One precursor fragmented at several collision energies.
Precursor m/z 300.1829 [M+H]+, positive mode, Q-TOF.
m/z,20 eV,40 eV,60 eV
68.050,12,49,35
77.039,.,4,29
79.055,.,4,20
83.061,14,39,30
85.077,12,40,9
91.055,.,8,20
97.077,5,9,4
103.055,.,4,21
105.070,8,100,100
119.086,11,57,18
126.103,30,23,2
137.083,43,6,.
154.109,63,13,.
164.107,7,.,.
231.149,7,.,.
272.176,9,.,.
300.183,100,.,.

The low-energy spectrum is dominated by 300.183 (C16H22N5O+), the high-energy spectrum by 105.070 (C8H9+).
Major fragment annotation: 154.109 C6H12N5+; 137.083 C6H9N4+; 119.086 C9H11+; 105.070 C8H9+; 103.055 C8H7+; 91.055 C7H7+; 85.077 C4H9N2+; 83.061 C4H7N2+
Assigned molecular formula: C16H21N5O
In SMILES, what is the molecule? Cc1ccccc1CCC(=O)NC1CNCC1n1ccnn1
